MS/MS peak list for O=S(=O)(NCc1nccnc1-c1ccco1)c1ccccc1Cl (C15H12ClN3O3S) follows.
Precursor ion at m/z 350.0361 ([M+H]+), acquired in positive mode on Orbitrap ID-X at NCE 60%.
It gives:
strong (>30%): 104.0492 131.0602
medium (5-30%): 95.0489 105.0445 159.0553
weak (<5%): 53.0384 77.0383
